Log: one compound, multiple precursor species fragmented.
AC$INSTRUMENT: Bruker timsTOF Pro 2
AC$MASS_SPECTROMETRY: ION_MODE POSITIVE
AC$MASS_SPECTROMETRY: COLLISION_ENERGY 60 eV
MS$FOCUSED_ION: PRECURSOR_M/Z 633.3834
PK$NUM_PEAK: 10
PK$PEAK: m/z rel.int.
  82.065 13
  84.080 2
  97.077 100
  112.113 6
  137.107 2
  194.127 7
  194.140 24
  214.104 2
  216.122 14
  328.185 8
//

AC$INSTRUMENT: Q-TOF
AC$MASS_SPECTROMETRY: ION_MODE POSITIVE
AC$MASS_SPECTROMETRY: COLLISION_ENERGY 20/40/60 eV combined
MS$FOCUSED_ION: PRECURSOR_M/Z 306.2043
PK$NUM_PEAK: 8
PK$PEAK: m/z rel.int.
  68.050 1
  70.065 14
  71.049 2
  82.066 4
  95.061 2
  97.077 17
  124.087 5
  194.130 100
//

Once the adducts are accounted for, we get 305.1971 from 633.3834 as [2M+Na]+; 305.1970 from 306.2043 as [M+H]+.
FORMULA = C14H23N7O
FRAGMENTS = from the [M+H]+ precursor, 194.130 C10H16N3O+; 124.087 C6H10N3+; 97.077 C5H9N2+; 82.066 C5H8N+; 70.065 C4H8N+
SMILES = n1oc(C(C)C)nc1C1CCCN1Cc1nnnn1CCC
NAME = 5-({2-[5-(propan-2-yl)-1,2,4-oxadiazol-3-yl]pyrrolidin-1-yl}methyl)-1-propyl-1H-1,2,3,4-tetrazole
